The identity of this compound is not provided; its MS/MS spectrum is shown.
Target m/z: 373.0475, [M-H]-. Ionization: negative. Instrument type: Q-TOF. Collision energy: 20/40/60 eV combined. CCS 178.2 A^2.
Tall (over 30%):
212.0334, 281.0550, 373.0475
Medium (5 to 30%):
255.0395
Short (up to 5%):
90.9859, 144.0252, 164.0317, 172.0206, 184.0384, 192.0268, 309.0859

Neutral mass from [M-H]-: 373.0475 + 1.0073 = 374.0548 Da.
The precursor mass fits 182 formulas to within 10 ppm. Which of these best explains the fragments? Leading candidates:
C15H13F3N2O4S -0.1 ppm, 100%
C10H19N2O9PS -0.3 ppm, 100%
C13H10N8O4S +0.5 ppm, 100%
C11H19ClN2O8S -0.8 ppm, 100%
C16H17F2O4PS -1.5 ppm, 100%
Candidates C15H13F3N2O4S and C13H10N8O4S share identical fragment coverage; final call C15H13F3N2O4S (-0.1 ppm, RDBE 9).
Product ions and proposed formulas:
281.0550 C13H8F3N2O2-, loss of C2H4O2S
212.0334 C10H5F3NO-, loss of C5H7NO3S
184.0384 C9H5F3N-, loss of C6H7NO4S
172.0206 C10H3FNO-, loss of C5H9F2NO3S
90.9859 C2H3O2S-, loss of C13H9F3N2O2
This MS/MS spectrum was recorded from O=C(c1cc2ccc(C(F)(F)F)cc2[nH]c1=O)N1CCS(=O)(=O)CC1, which has the formula C15H13F3N2O4S.
Isomers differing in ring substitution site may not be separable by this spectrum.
